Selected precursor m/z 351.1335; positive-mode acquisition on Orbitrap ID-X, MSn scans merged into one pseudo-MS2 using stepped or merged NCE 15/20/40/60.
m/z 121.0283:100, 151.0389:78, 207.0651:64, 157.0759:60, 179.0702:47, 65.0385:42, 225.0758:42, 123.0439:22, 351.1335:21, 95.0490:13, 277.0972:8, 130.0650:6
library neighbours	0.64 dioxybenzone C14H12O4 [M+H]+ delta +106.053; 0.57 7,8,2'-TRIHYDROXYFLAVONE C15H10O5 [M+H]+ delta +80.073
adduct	[M+H]+
formula	C20H18N2O4
smiles	CCOC(=O)COc1ccccc1C(=O)c1cnn(-c2ccccc2)c1
